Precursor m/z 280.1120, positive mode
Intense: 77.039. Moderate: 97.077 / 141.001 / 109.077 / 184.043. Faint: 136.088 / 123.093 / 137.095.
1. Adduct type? [M+H]+
2. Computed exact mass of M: 279.1041
3. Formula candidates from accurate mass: C13H17N3O2S (+2.1 ppm), C12H19ClFNO3 (+3.5 ppm), C11H19FNO4P (+4.1 ppm), C8H18ClN7S (+5.1 ppm); 23 CHNOPSFCl formulas within 10 ppm
4. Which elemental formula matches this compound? C13H17N3O2S
5. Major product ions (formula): 184.043 C8H10NO2S+; 141.001 C6H5O2S+; 109.077 C6H9N2+; 97.077 C5H9N2+; 77.039 C6H5+
6. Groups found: sulfonamide, benzene ring, pyrazole
7. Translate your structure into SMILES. Cc1cc(C)n(CCNS(=O)(=O)c2ccccc2)n1
8. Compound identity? N-[2-(3,5-dimethyl-1H-pyrazol-1-yl)ethyl]benzenesulfonamide
9. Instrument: Bruker timsTOF Pro 2
10. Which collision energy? 40 eV
11. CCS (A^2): 158.9
